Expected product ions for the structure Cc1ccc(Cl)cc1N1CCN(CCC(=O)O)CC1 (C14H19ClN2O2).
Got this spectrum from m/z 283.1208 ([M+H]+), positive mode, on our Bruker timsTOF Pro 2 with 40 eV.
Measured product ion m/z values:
mz,intensity
70.0653,5
116.0710,4
117.0579,15
118.0652,16
130.0659,5
132.0813,14
133.0892,23
144.0814,22
145.0888,37
152.0266,19
154.0419,4
164.0266,6
165.0334,4
166.0415,4
168.0578,47
180.0580,100
193.0536,4
208.0767,75
221.0845,5
223.1009,39
CCS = 168.0
